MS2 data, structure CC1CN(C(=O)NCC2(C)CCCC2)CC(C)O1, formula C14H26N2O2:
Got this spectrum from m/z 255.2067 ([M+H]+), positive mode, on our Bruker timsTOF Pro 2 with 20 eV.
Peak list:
mass/charge   abundance
-----------------------
    98.0970         184
   116.1074         999
   142.0869          51
   255.2076         305
